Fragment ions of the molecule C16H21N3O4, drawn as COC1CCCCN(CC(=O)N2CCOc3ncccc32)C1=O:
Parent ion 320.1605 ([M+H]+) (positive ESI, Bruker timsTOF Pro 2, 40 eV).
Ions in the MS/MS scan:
strong (>30%): 128.1078 [C7H14NO+] 137.0719 [C7H9N2O+]
medium (5-30%): 96.0812 [C6H10N+] 98.0971 [C6H12N+] 109.0765 [C6H9N2+] 156.1028 [C8H14NO2+] 183.0922 184.0971 [C9H14NO3+]
weak (<5%): 119.0615 [C7H7N2+] 129.0711 156.0821
CCS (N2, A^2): 173.8
